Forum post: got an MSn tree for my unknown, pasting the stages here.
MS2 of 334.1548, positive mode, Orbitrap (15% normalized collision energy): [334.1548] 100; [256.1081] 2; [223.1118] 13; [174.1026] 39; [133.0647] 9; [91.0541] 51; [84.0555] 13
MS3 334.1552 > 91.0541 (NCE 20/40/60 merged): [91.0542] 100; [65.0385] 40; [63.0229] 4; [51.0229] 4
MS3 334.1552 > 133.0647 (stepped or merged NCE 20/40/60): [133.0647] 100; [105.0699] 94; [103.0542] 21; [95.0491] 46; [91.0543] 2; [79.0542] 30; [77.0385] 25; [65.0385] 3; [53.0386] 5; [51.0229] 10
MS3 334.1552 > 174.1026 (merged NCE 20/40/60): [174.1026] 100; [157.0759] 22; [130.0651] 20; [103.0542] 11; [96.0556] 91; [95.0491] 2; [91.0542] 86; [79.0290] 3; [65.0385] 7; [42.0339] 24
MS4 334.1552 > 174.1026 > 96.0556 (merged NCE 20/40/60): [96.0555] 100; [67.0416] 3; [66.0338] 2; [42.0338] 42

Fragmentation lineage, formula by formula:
C20H20N3O2+ -(C13H13N3O2)-> C7H7+
C20H20N3O2+ -(C11H11N3O)-> C9H9O+
C20H20N3O2+ -(C10H8O2)-> C10H12N3+ -(C6H6)-> C4H6N3+
Which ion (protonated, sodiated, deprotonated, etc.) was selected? [M+H]+. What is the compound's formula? C20H19N3O2. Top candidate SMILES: O=C(Nc1cnn(Cc2ccccc2)c1)C1CCOc2ccccc21.
